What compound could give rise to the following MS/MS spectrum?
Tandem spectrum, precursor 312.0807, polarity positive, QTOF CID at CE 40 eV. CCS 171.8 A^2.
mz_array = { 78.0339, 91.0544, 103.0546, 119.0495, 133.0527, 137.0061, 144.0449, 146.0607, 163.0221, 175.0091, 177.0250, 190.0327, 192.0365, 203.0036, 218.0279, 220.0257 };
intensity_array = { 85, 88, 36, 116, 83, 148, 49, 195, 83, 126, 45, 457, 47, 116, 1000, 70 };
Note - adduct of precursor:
[M+H]+
What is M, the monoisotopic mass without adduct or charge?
311.0728
PRECURSOR_FORMULA:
C16H14N3O2S+
Which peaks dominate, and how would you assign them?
218.0279 C11H8NO2S+, 203.0036 C10H5NO2S+, 192.0365 C9H8N2OS+, 190.0327 C10H8NOS+, 177.0250 C9H7NOS+, 175.0091 C9H5NOS+, 91.0544 C7H7+, 78.0339 C5H4N+
What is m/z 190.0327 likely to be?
C10H8NOS+
What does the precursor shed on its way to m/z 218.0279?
C5H6N2
Molecular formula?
C16H13N3O2S
Rings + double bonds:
12
Which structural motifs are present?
amide, methoxy, benzene ring, pyridine, thiazole
Q: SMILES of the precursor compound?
COc1ccccc1-c1nc(C(=O)Nc2ccccn2)cs1
